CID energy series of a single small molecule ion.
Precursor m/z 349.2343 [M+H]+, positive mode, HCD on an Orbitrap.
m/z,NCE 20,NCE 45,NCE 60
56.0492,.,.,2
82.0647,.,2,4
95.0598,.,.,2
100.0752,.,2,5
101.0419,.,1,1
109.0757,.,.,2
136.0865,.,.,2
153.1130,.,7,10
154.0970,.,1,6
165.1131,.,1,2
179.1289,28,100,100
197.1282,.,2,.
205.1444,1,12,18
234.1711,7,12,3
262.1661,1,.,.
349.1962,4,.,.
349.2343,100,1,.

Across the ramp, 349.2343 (C17H29N6O2+) is the base peak at the low end and 179.1289 (C9H15N4+) at the high end.
fragments	234.1711 C12H20N5+, 205.1444 C11H17N4+, 179.1289 C9H15N4+, 153.1130 C7H13N4+
formula	C17H28N6O2
smiles	Cc1cc(N(C)C)nc(N2CCN(CC(=O)N3CCOCC3)CC2)n1
